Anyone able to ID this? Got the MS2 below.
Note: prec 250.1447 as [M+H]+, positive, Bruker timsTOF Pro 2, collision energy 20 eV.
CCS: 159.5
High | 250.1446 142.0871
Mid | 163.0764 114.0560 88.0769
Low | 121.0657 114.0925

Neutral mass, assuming [M+H]+: 250.1447 - 1.0073 = 249.1374 Da.
9 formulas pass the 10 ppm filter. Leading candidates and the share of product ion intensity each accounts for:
C14H19NO3 +3.7 ppm, 85%
C8H20N5O2P +7.9 ppm, 82%
C7H16FN7O2 +9.9 ppm, 85%
Rather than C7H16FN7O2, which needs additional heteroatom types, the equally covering C14H19NO3 is selected (+3.7 ppm, RDBE 6).
Explaining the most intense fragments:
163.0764 C10H11O2+, loss of morpholine (C4H9NO)
142.0871 C7H12NO2+, loss of C7H8O
121.0657 C8H9O+, loss of C6H11NO2
114.0560 C5H8NO2+, loss of C9H12O
88.0769 C4H10NO+, loss of C10H10O2
We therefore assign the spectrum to Cc1ccccc1OCCC(=O)N1CCOCC1, a compound of formula C14H19NO3.
